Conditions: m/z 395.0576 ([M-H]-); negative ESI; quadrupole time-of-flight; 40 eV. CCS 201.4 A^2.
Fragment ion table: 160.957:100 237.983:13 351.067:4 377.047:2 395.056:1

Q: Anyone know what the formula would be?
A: C18H18Cl2N2O4
Q: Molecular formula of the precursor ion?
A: C18H17Cl2N2O4-
Q: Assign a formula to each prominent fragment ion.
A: 351.067 C17H17Cl2N2O2-, 237.983 C11H6Cl2NO-, 160.957 C6H3Cl2O-
Q: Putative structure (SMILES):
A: CC(C)(CCC(=O)O)NC(=O)c1ccc(Oc2cccc(Cl)c2Cl)nc1
